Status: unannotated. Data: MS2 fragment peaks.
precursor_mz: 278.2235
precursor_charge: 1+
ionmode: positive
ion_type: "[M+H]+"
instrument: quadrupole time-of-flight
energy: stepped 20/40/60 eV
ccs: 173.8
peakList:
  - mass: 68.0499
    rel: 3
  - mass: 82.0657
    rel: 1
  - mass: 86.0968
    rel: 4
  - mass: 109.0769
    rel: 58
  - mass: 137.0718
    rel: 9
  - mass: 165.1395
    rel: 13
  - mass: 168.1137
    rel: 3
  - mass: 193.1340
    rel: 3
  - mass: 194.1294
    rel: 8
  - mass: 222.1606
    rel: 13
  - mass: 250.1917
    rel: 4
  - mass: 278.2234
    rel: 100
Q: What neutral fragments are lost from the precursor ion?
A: C2H4 (ethylene) to 250.1917, C4H8 (butene) to 222.1606
Q: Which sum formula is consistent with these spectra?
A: C16H27N3O
Q: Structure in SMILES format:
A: Cc1nn(CC(C)C)c(C)c1CC(=O)N(C)C1CCC1
